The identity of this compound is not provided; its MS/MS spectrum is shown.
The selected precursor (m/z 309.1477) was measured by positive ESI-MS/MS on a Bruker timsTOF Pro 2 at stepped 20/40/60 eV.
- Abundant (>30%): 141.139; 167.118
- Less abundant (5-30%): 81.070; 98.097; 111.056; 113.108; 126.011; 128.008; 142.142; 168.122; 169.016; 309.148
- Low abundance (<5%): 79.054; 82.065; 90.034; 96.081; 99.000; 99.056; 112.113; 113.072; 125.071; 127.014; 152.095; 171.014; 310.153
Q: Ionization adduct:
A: [M+H]+
Q: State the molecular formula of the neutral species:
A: C15H21ClN4O
Q: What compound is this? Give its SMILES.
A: C(=O)(NCc1ccc(Cl)cn1)N1CCC2CCC(C1)N2C
